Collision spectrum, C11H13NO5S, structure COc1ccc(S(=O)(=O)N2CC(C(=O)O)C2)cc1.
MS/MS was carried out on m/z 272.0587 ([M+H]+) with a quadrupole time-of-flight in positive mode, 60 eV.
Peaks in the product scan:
>30%:
77.0385 / 92.0258
5-30%:
63.0229 / 64.0309 / 95.0494 / 123.0444
<5%:
79.0537
